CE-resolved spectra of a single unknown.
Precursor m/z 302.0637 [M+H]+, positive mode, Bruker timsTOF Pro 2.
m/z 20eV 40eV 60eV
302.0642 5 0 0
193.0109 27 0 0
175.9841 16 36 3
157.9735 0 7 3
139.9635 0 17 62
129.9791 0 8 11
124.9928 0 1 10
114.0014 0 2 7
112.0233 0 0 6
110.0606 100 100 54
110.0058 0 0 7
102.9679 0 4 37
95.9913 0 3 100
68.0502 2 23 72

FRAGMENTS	193.0109 C5H9N2O2S2+, 175.9841 C5H6NO2S2+, 139.9635 C5H2NS2+, 129.9791 C4H4NS2+, 110.0606 C6H8NO+, 102.9679 C3H3S2+, 68.0502 C4H6N+
FORMULA	C11H15N3O3S2
SMILES	Cc1noc(C)c1CNCc1ccsc1S(N)(=O)=O
